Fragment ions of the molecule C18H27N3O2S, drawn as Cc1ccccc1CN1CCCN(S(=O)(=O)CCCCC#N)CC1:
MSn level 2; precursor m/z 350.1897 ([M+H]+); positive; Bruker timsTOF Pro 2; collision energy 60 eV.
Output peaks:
+++ >30% at m/z 105.070 [C8H9+].
++ 5-30% at m/z 77.039 [C6H5+] 79.054 [C6H7+] 103.055 [C8H7+].
